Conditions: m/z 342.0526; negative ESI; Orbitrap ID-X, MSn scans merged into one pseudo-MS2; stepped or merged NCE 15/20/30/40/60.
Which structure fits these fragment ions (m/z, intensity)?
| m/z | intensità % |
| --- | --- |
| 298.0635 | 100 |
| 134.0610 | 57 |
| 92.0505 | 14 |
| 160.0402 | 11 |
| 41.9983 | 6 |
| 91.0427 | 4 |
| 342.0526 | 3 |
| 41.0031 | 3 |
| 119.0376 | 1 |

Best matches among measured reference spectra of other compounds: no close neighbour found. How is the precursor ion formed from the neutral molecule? [M-H]-. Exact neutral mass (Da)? 343.0611. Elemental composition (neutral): C18H14ClNO4. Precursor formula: C18H13ClNO4-. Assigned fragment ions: 298.0635 C17H13ClNO2-; 160.0402 C9H6NO2-; 134.0610 C8H8NO-; 92.0505 C6H6N-; 91.0427 C6H5N-; 41.9983 CNO-. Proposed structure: CC(=O)c1ccc(NC(=O)C2Cc3ccc(Cl)cc3C(=O)O2)cc1.
